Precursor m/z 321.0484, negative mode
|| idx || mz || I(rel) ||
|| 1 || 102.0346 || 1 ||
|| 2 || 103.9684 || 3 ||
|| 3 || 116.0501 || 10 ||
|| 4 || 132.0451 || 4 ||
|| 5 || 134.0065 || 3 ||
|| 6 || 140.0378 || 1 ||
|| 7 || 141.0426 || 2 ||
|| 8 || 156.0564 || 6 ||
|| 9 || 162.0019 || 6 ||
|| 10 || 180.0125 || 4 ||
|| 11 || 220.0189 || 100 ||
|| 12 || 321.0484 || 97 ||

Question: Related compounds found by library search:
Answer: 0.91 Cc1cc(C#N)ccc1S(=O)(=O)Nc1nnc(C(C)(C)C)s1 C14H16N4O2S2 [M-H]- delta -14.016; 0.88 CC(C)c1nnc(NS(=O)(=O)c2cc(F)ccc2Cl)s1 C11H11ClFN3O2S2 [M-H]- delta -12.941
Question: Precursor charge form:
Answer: [M-H]-
Question: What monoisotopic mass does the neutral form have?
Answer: 322.0558
Question: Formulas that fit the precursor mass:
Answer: C13H14N4O2S2 (-0.4 ppm), C7H11ClF4N6O2 (-3.5 ppm), C18H11FN2OS (-6.0 ppm), C9H14N4O7S (-8.2 ppm); 99 CHNOPSFCl formulas within 10 ppm
Question: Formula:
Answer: C13H14N4O2S2
Question: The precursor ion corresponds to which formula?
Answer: C13H13N4O2S2-
Question: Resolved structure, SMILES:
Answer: Cc1ccc(C#N)cc1S(=O)(=O)Nc1nnc(C(C)C)s1
Question: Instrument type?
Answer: Bruker timsTOF Pro 2
Question: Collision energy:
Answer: stepped 20/40/60 eV
Question: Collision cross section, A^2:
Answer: 170.7
